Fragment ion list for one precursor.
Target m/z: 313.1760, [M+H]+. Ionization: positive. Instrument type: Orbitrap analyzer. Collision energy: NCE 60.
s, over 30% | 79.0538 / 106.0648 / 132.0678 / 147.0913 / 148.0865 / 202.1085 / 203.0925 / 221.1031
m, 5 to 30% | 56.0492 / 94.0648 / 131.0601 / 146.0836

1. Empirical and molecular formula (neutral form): C16H20N6O
2. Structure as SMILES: Cc1nn(C)c(C)c1-c1cc(C(=O)NCCn2cccc2)[nH]n1
